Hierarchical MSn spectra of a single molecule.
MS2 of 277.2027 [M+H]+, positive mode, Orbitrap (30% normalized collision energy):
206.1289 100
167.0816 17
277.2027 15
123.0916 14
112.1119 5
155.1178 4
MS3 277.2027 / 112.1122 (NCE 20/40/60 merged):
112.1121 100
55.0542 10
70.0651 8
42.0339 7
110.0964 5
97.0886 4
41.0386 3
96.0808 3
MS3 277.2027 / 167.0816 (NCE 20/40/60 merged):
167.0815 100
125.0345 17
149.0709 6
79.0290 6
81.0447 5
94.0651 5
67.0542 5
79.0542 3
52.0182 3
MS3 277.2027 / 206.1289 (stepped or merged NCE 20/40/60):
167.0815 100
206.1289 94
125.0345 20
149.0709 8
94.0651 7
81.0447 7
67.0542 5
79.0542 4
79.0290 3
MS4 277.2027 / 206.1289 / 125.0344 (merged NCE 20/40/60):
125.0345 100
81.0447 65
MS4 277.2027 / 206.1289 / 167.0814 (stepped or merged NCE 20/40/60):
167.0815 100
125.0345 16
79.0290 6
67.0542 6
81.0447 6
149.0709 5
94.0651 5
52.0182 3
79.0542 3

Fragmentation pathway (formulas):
C15H25N4O+, minus C8H11N3O gives C7H14N+
C15H25N4O+, minus C4H9N gives C11H16N3O+
{"formula": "C15H24N4O", "smiles": "CC(CNC(=O)c1ncc2n1CCCC2)N1CCCC1"}
